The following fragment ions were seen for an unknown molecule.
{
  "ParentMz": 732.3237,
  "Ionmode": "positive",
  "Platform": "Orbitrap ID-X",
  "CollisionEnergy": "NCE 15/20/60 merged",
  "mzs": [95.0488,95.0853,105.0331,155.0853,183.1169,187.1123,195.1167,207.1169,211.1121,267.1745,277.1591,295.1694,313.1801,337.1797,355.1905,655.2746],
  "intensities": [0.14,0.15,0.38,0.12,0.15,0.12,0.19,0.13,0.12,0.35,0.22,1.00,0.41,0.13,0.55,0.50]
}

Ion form [M+NH4]+; neutral M computed as 732.3237 - 18.0338 = 714.2899.
Accurate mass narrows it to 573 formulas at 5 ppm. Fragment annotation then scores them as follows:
C48H43O4P 0.0 ppm, 100%
C34H47FO15 0.0 ppm, 100%
C37H46O14 +1.6 ppm, 100%
Tie-break: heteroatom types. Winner C37H46O14 (+1.6 ppm, RDBE 15); runner-up C48H43O4P needs more element kinds.
Which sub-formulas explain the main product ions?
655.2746 C35H43O12+, loss of C2H7NO2
187.1123 C13H15O+, loss of C24H35NO13
155.0853 C12H11+, loss of C25H39NO14
105.0331 C7H5O+, loss of C30H45NO13; benzoyl
95.0853 C7H11+, loss of C30H39NO14
95.0488 C6H7O+, loss of C31H43NO13
Which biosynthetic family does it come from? Terpenoids; Diterpenoids
Where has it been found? Euphorbia paralias, Euphorbia segetalis
Verdict: CC(=O)OCC(=O)OC1C2C(OC(=O)c3ccccc3)C(C)CC2(O)C(OC(C)=O)C2(C)C3CC(C)(C)C(=O)C3CC1(OC(C)=O)C2OC(C)=O (formula C37H46O14).
Record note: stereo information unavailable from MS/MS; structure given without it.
